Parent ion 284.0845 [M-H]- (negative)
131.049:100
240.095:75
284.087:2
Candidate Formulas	C15H12FN3O2 (+1.5 ppm), C10H12F5N3O (+6.0 ppm), C9H17ClFN3O4 (+9.2 ppm); 30 CHNOPSFCl formulas within 10 ppm
Formula	C15H12FN3O2
Precursor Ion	C15H11FN3O2-
Smiles	O=C(O)c1n[nH]c2ccc(NCc3cccc(F)c3)cc12
Instrument	Bruker timsTOF Pro 2
Collision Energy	20/40/60 eV combined
Ccs	168.0
